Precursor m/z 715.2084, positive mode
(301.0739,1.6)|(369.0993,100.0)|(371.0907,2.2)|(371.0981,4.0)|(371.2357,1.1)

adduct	[2M+Na]+
neutral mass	346.1100
formula	C16H18N4O3S
precursor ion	C32H36N8NaO6S2+
rdbe	10
instrument	Bruker timsTOF Pro 2
collision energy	40 eV
ccs	253.4
